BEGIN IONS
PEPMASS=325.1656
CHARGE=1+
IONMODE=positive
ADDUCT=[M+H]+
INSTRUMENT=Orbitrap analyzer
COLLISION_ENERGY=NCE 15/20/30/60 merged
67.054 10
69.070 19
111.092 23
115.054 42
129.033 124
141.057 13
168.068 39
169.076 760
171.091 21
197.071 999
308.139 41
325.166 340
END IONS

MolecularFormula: C18H20N4O2. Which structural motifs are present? amide, benzene ring. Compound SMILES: Cc1ccc(-c2ccc(C(=O)NC3CCC(C(N)=O)C3)cc2)nn1.
